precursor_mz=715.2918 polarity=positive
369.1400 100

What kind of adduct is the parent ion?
[2M+Na]+
Proposed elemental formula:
C16H21F3N2O3
MS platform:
Bruker timsTOF Pro 2
CE:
20/40/60 eV combined
CCS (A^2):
245.2
